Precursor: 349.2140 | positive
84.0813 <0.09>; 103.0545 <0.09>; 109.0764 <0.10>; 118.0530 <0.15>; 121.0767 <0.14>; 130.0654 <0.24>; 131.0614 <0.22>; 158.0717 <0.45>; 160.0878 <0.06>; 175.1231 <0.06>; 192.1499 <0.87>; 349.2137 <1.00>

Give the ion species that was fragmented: [M+H]+. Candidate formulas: C20H24N6 (+1.4 ppm), C17H25FN6O (-1.9 ppm), C17H28N6S (-8.3 ppm); 32 CHNOPSFCl formulas within 10 ppm. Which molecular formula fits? C20H24N6. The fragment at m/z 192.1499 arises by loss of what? C9H7N3. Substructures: tertiary amine; pyridine; pyrrolidine; pyrazole. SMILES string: Cc1ccnc(NCC2CCN(Cc3c[nH]nc3-c3cccnc3)C2)c1. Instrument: Bruker timsTOF Pro 2. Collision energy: 20/40/60 eV combined. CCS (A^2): 181.5.
